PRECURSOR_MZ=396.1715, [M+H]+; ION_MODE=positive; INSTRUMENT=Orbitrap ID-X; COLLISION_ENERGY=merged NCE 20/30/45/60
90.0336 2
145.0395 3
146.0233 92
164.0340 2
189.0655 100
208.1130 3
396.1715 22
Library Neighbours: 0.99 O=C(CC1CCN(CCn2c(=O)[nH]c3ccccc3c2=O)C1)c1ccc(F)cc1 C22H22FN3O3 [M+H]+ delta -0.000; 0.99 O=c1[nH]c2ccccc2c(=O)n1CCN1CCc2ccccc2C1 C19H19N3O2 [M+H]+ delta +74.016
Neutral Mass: 395.1645
Candidate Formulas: C20H24F3N3S (-0.2 ppm), C22H22FN3O3 (-0.7 ppm), C17H31ClNO5P (+3.5 ppm); 49 CHNOPSFCl formulas within 5 ppm
Formula: C22H22FN3O3
Class: Carbonyl compounds
Name: Ketanserin
Smiles: O=C(c1ccc(F)cc1)C1CCN(CCn2c(=O)[nH]c3ccccc3c2=O)CC1
